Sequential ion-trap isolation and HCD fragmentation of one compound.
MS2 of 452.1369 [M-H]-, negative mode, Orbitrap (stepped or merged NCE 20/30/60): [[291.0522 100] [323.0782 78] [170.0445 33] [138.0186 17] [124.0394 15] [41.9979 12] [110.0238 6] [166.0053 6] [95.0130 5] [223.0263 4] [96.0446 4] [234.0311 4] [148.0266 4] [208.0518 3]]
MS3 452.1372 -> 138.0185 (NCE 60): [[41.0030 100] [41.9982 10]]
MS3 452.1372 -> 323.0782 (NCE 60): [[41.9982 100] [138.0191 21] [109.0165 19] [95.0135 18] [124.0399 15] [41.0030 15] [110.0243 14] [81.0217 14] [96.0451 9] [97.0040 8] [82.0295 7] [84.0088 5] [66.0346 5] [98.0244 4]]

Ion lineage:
C24H23ClN3O4- -(C9H7N)-> C15H16ClN2O4-
Question: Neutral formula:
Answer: C24H24ClN3O4
Question: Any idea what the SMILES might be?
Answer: C1C(=O)N(Cc2ccc(Cl)cc2)CC1C(=O)NC(Cc1c[nH]c2ccccc12)C(=O)OC
